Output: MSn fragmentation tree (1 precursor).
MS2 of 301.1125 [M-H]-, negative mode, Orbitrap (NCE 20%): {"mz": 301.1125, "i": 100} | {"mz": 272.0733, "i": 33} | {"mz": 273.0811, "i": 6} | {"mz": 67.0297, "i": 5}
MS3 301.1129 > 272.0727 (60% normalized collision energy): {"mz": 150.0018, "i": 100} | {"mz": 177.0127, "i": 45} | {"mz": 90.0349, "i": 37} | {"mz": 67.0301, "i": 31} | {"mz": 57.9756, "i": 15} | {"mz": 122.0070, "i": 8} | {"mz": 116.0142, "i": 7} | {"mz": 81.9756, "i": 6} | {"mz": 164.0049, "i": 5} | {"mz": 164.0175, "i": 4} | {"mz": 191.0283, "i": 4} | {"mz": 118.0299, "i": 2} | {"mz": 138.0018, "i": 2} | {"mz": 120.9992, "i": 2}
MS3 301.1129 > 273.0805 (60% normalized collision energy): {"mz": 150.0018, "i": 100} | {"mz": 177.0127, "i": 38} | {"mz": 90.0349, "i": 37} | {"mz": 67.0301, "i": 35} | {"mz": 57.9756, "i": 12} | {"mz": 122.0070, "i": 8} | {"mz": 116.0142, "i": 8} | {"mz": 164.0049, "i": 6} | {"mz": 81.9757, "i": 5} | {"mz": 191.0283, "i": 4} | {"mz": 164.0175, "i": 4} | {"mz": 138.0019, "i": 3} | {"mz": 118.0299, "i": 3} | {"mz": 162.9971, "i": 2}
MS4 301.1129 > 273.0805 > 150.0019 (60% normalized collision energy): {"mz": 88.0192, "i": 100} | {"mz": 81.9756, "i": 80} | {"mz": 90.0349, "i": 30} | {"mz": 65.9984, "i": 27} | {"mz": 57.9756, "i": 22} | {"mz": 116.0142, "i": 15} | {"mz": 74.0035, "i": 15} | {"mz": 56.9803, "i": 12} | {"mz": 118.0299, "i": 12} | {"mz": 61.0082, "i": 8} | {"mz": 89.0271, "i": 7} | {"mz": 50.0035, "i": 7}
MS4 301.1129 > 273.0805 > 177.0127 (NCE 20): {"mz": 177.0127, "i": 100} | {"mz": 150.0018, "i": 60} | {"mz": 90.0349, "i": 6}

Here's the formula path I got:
C15H17N4OS- -(C2H5)-> C13H12N4OS-
C15H17N4OS- -(C2H4)-> C13H13N4OS- -(C6H9N3)-> C7H4NOS-
C15H17N4OS- -(C2H4)-> C13H13N4OS- -(C5H8N2)-> C8H5N2OS-
1. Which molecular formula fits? C15H18N4OS
2. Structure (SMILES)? CCOc1cccc2sc(NCCCn3ccnc3)nc12
